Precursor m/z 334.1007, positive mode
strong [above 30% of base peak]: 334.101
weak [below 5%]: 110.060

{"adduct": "[M+H]+", "neutral_mass": "333.0936", "candidate_formulas": "C11H16F5N3OS (0.0 ppm), C19H15N3OS (-0.5 ppm), C18H17ClFNO2 (+0.7 ppm), C21H16ClNO (+4.1 ppm), C8H17F2N5O5S (+4.7 ppm); 36 CHNOPSFCl formulas within 5 ppm", "formula": "C19H15N3OS", "precursor_ion": "C19H16N3OS+", "class": "Thienopyrimidines", "smiles": "Cc1ccc(-c2csc3c(=O)n(Cc4ccccn4)cnc23)cc1", "name": "7-(4-METHYLPHENYL)-3-[(PYRIDIN-2-YL)METHYL]-3H,4H-THIENO[3,2-D]PYRIMIDIN-4-ONE", "instrument": "Orbitrap ID-X", "collision_energy": "20% (normalized)"}
